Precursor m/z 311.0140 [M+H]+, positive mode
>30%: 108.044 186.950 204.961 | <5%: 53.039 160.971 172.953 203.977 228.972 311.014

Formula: C11H11BrN4O2
Fragments: 186.950 C5H4BrN2O+, 108.044 C6H6NO+
Smiles: Cc1ccc(C=NNC(=O)c2c(Br)cnn2C)o1
Instrument: Orbitrap ID-X
Collision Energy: NCE 30%
